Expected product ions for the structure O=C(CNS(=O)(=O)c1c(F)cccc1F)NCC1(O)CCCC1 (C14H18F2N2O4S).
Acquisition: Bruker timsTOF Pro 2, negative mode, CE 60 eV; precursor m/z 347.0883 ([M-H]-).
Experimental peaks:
Ion m/z	Relative intensity	Annotation
63.9628	2.8	O2S-
64.9710	6.0	HO2S-
73.0087	7.5	C6H-
75.0244	6.6	C6H3-
77.9660	8.8	NO2S-
93.0151	100.0	C6H2F-
95.0304	30.6	C6H4F-
111.0247	5.6
113.0208	51.1	C6H3F2-
114.0924	2.0	C6H12NO-
Ion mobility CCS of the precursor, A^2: 176.6
